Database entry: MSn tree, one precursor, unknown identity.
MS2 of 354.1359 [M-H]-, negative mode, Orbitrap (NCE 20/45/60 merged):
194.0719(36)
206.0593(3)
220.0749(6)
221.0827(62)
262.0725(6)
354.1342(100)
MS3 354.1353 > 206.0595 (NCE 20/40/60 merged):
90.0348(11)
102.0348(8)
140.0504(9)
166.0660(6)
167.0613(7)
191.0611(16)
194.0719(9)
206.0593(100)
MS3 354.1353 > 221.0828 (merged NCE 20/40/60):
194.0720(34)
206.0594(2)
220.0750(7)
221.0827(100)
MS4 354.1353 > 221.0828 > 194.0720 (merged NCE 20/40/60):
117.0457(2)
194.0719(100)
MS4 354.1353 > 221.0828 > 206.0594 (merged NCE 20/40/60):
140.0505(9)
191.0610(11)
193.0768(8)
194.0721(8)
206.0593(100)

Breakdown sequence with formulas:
C21H16N5O- -(C9H10NO)-> C12H6N4-
C21H16N5O- -(C8H7NO)-> C13H9N4- -(CHN)-> C12H8N3-
C21H16N5O- -(C8H7NO)-> C13H9N4- -(CH3)-> C12H6N4-
{"formula": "C21H17N5O", "smiles": "O=C1Nc2cc3[nH]nc(-c4ccncc4)c3cc2CN1Cc1ccccc1"}
